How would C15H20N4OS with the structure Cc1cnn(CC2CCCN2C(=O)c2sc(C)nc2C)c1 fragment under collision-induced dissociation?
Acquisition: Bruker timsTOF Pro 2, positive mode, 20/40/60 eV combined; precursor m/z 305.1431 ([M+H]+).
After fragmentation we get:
High, above 30% of base peak: 140.017 [C6H6NOS+] / 223.091 [C11H15N2OS+] | Mid, 5-30%: 112.022 [C5H6NS+] / 305.144 [C15H21N4OS+] | Low, below 5%: 70.996
CCS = 172.0
